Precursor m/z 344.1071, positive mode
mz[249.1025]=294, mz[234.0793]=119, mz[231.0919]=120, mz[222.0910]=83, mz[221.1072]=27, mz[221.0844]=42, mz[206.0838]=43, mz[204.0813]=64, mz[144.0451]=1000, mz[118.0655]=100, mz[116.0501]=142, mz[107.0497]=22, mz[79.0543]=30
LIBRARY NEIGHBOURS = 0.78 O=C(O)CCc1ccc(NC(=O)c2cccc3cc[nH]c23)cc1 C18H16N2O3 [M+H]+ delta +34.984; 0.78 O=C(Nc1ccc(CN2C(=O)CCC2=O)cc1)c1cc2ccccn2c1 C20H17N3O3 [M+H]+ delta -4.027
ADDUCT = [M+H]+
FORMULA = C17H17N3O3S
SMILES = CNS(=O)(=O)c1cc(NC(=O)c2ccc3[nH]ccc3c2)ccc1C
INSTRUMENT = Bruker timsTOF Pro 2
COLLISION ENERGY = 40 eV
CCS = 186.6
